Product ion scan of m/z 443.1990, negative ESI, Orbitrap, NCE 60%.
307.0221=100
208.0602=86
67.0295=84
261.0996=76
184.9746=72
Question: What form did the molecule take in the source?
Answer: [M-H]-
Question: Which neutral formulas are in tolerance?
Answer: C24H29FN2O5 (+0.5 ppm), C17H27ClF2N10 (-3.1 ppm), C14H31Cl2FN10O (+4.4 ppm), C19H32N4O6S (+4.5 ppm); 73 CHNOPSFCl formulas within 5 ppm
Question: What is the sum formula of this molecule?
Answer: C24H29FN2O5
Question: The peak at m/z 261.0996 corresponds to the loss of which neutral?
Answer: C10H13FNO
Question: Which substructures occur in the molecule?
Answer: amide, methoxy, benzene ring, piperidine, aryl fluoride
Question: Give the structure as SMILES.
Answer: COc1cc(C(=O)N2CCCC(C)(C(=O)NCc3ccc(F)cc3)C2)cc(OC)c1OC
